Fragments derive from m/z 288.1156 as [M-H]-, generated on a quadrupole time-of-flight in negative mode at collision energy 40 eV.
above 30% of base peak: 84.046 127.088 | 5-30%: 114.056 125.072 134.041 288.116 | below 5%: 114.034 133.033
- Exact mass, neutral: 289.1227
- Best-matching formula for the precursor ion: C15H15FN3O2-
- Fragment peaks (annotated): 134.041 C8H5FN-; 133.033 C8H4FN-; 127.088 C6H11N2O-; 125.072 C6H9N2O-; 84.046 C4H6NO-
- Interpret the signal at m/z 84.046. C4H6NO-
- Neutral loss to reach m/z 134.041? C7H10N2O2
- Predicted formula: C15H16FN3O2
- What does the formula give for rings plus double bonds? 9
- Functional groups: amide, benzene ring, indole, pyrrolidine, aryl fluoride
- Annotation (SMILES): N(C)C(=O)C1CCN(C(=O)c2c[nH]c3cccc(F)c23)C1
- Compound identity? 1-(4-fluoro-1H-indole-3-carbonyl)-N-methylpyrrolidine-3-carboxamide
